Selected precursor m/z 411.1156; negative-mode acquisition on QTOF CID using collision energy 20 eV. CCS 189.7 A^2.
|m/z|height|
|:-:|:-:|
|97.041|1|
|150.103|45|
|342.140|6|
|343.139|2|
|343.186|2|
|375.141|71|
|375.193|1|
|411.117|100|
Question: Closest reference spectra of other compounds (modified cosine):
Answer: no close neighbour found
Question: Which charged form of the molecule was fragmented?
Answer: [M+Cl]-
Question: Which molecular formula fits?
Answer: C19H22ClFN4O
Question: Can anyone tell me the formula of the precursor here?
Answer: C19H22Cl2FN4O-
Question: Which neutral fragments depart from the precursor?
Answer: ClH (hydrogen chloride) to 375.141
Question: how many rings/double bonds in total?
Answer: 10
Question: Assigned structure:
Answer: O=C(NCC1(c2ccc(F)cc2Cl)CC1)N1CCCC(c2ncc[nH]2)C1
